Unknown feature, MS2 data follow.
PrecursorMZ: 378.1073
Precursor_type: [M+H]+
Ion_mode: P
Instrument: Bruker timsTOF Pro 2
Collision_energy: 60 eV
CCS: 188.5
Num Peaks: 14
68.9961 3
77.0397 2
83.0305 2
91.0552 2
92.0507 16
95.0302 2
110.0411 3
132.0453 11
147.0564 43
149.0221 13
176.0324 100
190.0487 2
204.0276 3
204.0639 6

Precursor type [M+H]+; M(neutral) = 378.1073 - 1.0073 = 377.1000 Da.
Accurate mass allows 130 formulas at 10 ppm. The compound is C18H14F3N3O3 (+3.4 ppm, 12 rings plus double bonds).
Breaking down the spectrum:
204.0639 C9H9F3NO+, loss of C9H6N2O2
204.0276 C8H5F3NO2+, loss of C10H10N2O
176.0324 C7H5F3NO+, loss of C11H10N2O2
Fragment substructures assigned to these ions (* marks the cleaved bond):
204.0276 *C(=O)Nc1ccc(OC(F)(F)F)cc1
176.0324 *Nc1ccc(OC(F)(F)F)cc1
We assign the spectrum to 3-(4-oxo-1,4-dihydrocinnolin-1-yl)-N-[4-(trifluoromethoxy)phenyl]propanamide, formula C18H14F3N3O3, SMILES O=C(CCn1ncc(=O)c2ccccc21)Nc1ccc(OC(F)(F)F)cc1.
